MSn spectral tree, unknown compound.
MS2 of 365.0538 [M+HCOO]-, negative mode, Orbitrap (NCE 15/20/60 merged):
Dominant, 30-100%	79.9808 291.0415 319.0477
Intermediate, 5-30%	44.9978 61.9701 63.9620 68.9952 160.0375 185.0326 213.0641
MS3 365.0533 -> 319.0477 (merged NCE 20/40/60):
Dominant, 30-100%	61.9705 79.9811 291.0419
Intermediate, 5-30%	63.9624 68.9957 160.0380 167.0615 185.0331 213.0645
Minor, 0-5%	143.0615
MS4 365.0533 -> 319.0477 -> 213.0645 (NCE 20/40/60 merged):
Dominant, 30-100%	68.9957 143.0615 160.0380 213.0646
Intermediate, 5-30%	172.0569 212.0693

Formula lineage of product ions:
C12H12F3N4O4S- -(CH2O2)-> C11H10F3N4O2S-
Empirical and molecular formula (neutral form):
C11H11F3N4O2S
SMILES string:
NS(=O)(=O)CCc1cn(-c2ccccc2C(F)(F)F)nn1
